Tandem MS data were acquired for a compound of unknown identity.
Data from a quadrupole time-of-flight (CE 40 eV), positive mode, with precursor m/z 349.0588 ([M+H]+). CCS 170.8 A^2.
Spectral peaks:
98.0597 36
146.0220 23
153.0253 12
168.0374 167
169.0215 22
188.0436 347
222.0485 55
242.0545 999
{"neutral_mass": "348.0504", "precursor_ion": "C12H12F3N4O3S+", "fragments": "242.0545 C10H7F3N3O+, 188.0436 C7H5F3N3+", "formula": "C12H11F3N4O3S", "rdbe": "8", "groups": "sulfonamide, pyridine, trifluoromethyl", "name": "2-methyl-5-{3-[6-(trifluoromethyl)pyridin-2-yl]-1,2,4-oxadiazol-5-yl}-1lambda6,2-thiazolidine-1,1-dione", "smiles": "CN1CCC(c2nc(-c3cccc(C(F)(F)F)n3)no2)S1(=O)=O"}
